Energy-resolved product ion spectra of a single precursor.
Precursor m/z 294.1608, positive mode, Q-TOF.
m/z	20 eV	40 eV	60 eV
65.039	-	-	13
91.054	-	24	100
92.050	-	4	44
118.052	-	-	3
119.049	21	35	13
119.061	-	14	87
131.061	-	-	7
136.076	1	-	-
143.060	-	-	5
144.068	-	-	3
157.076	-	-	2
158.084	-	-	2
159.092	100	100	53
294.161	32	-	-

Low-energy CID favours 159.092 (C10H11N2+), whereas high-energy CID favours 91.054 (C7H7+).
Adduct	[M+H]+
Fragments	159.092 C10H11N2+; 119.061 C7H7N2+; 119.049 C8H7O+; 92.050 C6H6N+; 91.054 C7H7+
Formula	C18H19N3O
Smiles	Cc1ccccc1C(=O)NC(C)(C)c1nc2ccccc2[nH]1
